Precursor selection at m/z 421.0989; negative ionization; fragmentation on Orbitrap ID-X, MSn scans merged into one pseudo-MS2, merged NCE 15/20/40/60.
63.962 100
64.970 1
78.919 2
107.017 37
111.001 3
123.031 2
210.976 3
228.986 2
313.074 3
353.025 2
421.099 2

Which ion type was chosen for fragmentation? [M-H]-
Molecular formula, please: C20H23ClN2O4S
Determine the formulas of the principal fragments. 313.074 C17H14ClN2O2-, 111.001 C6H4Cl-, 107.017 C3H7O2S-, 63.962 O2S-
Calc. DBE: 10
Give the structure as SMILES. CCCS(=O)(=O)N1CCCc2cc(NC(=O)c3cc(Cl)ccc3OC)ccc21
